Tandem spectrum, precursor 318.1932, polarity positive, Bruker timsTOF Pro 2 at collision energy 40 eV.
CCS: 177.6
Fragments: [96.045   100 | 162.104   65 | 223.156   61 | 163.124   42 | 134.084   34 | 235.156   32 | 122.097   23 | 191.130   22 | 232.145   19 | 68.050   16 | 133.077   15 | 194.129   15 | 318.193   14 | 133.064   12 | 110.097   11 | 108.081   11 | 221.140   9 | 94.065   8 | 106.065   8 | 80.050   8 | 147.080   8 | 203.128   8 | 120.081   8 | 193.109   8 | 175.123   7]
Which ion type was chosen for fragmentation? [M+H]+
State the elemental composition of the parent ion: C16H24N5O2+
m/z 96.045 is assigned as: C5H6NO+
MolecularFormula: C16H23N5O2
Moieties: methoxy; tertiary amine; pyrrolidine
Proposed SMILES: COCc1n[nH]c(C2CN(Cc3coc(C)n3)CC2C2CC2)n1
